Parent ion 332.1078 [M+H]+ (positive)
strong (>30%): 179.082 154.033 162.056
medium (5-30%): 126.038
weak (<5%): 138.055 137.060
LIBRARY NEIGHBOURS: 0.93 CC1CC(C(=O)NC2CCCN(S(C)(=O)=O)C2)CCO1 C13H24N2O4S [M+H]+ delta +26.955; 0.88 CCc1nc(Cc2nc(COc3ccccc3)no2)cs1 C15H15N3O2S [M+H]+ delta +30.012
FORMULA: C16H17N3O3S
PRECURSOR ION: C16H18N3O3S+
FRAGMENTS: 179.082 C9H11N2O2+; 137.060 C8H9O2+; 126.038 C6H8NS+
SMILES: CCc1nc(Cc2nc(COc3ccc(OC)cc3)no2)cs1
INSTRUMENT: Bruker timsTOF Pro 2
COLLISION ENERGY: 20 eV
CCS: 171.9
